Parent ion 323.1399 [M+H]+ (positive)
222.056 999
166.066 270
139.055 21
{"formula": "C19H18N2O3", "precursor_ion": "C19H19N2O3+", "groups": "amide, alcohol, benzene ring, piperidine", "smiles": "O=C(c1ccc2nc(-c3ccccc3)oc2c1)N1CCC(O)CC1", "instrument": "Bruker timsTOF Pro 2", "collision_energy": "40 eV", "ccs": "182.4"}
